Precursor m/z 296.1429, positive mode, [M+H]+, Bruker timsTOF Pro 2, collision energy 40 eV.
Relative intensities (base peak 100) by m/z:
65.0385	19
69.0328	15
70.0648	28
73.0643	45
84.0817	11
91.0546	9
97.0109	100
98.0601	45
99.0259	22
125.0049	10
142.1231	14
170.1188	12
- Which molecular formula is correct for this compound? C14H21N3O2S
- Identity: 4-(4-cyclopropyl-1,2,3-thiadiazole-5-carbonyl)-2,6-diethylmorpholine
- Give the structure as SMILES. CCC1CN(C(=O)c2snnc2C2CC2)CC(CC)O1
